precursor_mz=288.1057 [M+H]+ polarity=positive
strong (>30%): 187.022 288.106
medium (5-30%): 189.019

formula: C16H17NO2S
fragments: 187.022 C11H7OS+
rdbe: 9
smiles: O=C(NC1CCCOC1)c1cscc1-c1ccccc1
instrument: Bruker timsTOF Pro 2
collision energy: 20 eV
ccs: 161.7
